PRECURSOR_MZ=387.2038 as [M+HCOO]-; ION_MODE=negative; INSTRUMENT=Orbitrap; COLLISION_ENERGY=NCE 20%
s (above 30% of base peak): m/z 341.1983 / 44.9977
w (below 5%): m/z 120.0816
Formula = C19H26N4O2
Smiles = Cc1ccc(NC(=O)C(C)Nc2cnn(CC3CCCO3)c2)cc1C
